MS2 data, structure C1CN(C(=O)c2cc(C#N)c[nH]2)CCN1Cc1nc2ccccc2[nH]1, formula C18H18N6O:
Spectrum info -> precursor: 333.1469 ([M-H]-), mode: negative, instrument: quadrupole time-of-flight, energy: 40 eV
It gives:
m/z 134.036, intensità 6 [C6H4N3O-] | m/z 148.050, intensità 2 [C7H6N3O-] | m/z 201.072, intensità 2 | m/z 201.078, intensità 7 [C10H9N4O-] | m/z 203.093, intensità 100 [C10H11N4O-] |
m/z 215.130, intensità 2 [C12H15N4-]
